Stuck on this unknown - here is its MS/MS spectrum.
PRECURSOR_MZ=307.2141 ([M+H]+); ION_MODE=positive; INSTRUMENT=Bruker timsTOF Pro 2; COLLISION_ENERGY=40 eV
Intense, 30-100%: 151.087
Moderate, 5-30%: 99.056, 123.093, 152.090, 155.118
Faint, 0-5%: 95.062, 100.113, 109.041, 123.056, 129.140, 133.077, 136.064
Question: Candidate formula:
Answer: C16H26N4O2
Question: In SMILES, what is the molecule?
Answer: Cc1n[nH]c(C(C)C)c1C(=O)N1CCN(CC(C)C)C(=O)C1
